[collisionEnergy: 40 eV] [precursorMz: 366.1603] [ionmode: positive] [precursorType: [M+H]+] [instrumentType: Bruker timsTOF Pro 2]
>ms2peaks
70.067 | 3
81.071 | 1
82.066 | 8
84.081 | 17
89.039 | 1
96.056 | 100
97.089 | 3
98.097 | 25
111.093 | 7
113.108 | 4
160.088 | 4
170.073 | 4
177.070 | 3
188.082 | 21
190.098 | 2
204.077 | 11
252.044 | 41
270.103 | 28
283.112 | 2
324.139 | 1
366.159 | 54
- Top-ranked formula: C16H23N5O3S
- Which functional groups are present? secondary amine, sulfonamide, benzene ring, piperidine
- 2D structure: Cn1ncnc1COc1ccc(S(=O)(=O)NCC2CCCNC2)cc1
